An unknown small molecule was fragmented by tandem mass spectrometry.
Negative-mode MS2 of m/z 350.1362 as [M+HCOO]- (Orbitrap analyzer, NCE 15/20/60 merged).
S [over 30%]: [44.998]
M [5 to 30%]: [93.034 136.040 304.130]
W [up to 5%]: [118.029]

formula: C15H19N3O4
smiles: CC1CCNC(=O)C1NC(=O)COc1ccc(C(N)=O)cc1
